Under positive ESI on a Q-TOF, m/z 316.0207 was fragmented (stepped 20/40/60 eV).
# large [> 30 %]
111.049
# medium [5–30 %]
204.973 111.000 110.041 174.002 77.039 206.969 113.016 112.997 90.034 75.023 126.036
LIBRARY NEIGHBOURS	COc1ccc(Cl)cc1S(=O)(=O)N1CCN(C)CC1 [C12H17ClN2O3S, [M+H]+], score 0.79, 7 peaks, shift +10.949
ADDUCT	[M+H]+
NEUTRAL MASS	315.0132
CANDIDATE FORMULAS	C10H5F3N5O2P (+0.4 ppm), C13H11ClFNO3S (+0.6 ppm), C11H7F2N3O4S (+2.8 ppm), C9H9F4N3OS2 (+3.5 ppm), C6H13F3NO6PS (-6.1 ppm); 76 CHNOPSFCl formulas within 10 ppm
FORMULA	C13H11ClFNO3S
FRAGMENTS	204.973 C7H6ClO3S+, 174.002 C6H5FNO2S+, 113.016 C6H6Cl+, 110.041 C6H5FN+, 77.039 C6H5+
DIAGNOSTIC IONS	77.039 = phenyl
GROUPS	methoxy, aniline nitrogen, sulfonamide, benzene ring, aryl fluoride, aryl chloride
SMILES	Fc1ccccc1NS(=O)(=O)c1cc(Cl)ccc1OC
